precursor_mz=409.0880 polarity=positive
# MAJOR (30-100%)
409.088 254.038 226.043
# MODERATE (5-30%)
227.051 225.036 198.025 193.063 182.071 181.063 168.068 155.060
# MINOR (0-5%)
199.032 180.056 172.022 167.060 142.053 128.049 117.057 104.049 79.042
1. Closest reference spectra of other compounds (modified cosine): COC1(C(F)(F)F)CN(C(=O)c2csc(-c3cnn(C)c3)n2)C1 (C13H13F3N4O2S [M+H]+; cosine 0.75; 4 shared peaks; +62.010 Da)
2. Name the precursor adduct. [M+H]+
3. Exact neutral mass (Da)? 408.0812
4. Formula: C21H17ClN4OS
5. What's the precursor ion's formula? C21H18ClN4OS+
6. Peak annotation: 254.038 C13H8N3OS+; 226.043 C12H8N3S+
7. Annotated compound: 3-amino-N-[2-(4-chlorophenyl)ethyl]-6-pyridin-4-ylthieno[2,3-b]pyridine-2-carboxamide
8. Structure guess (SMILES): Nc1c(C(=O)NCCc2ccc(Cl)cc2)sc2nc(-c3ccncc3)ccc12
9. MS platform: Orbitrap ID-X, MSn scans merged into one pseudo-MS2
10. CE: merged NCE 20/40/45/60
